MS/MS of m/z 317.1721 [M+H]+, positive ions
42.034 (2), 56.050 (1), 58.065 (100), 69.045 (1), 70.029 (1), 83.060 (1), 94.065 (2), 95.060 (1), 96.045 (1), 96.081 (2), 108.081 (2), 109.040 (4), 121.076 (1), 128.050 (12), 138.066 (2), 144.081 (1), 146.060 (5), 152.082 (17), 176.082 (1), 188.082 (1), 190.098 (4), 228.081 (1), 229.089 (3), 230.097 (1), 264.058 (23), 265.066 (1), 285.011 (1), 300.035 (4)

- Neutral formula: C15H20N6O2
- MS2 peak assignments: 190.098 C10H12N3O+; 152.082 C7H10N3O+; 109.040 C5H5N2O+; 58.065 C3H8N+
- Name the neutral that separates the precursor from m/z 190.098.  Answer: C5H9N3O
- Please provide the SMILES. COc1ccnc(N2CC3CN(Cc4nc(C)no4)CC3C2)n1
- Instrument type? Orbitrap ID-X
- CE: NCE 60
